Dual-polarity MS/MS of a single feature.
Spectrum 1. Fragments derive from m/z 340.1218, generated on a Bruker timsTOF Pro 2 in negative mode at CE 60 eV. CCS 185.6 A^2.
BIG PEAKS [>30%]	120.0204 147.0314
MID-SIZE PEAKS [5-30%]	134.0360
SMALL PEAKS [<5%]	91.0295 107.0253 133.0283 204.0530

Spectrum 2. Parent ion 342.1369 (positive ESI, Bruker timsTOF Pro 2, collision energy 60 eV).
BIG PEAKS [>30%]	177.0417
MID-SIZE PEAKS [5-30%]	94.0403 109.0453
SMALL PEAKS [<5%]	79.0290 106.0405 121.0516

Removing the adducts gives 341.1291 from 340.1218 as [M-H]-; 341.1296 from 342.1369 as [M+H]+.
1. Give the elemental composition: C17H16FN5O2
2. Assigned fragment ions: from the [M+H]+ precursor, 177.0417 C7H5N4O2+; 109.0453 C7H6F+
3. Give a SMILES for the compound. Cn1nc(C(=O)N2CC(C)(c3ccccc3F)C2)c2nc[nH]c(=O)c21
